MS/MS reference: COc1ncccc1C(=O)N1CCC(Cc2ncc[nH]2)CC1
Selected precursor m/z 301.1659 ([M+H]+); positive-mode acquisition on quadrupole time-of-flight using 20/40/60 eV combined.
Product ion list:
Tall: m/z 136.040 [C7H6NO2+] / 301.167 [C16H21N4O2+] / 180.150
Medium: m/z 78.035 [C5H4N+] / 163.124 [C10H15N2+] / 80.050 [C5H6N+] / 108.045 [C6H6NO+]
Short: m/z 122.024 [C6H4NO2+] / 106.029 [C6H4NO+]
Collision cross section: 167.2
